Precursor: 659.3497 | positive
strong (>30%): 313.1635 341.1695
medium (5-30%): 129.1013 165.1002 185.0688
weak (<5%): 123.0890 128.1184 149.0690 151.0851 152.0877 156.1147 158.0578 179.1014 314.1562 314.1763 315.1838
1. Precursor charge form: [2M+Na]+
2. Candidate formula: C15H22N6O2
3. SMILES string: CNCC(O)CN(C)C(=O)Cn1nnc(-c2ccc(C)cc2)n1
4. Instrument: Bruker timsTOF Pro 2
5. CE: 20/40/60 eV combined
6. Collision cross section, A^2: 248.5
